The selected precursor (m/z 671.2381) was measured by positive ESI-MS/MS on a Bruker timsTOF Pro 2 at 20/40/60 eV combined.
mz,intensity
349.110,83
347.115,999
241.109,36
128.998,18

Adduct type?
[2M+Na]+
Deduce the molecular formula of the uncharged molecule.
C14H20N4O3S
What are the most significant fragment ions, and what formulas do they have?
347.115 C14H20N4NaO3S+
Best-matching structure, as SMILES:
CC(C)n1cccc1C(=O)Nc1ccn(CCS(C)(=O)=O)n1
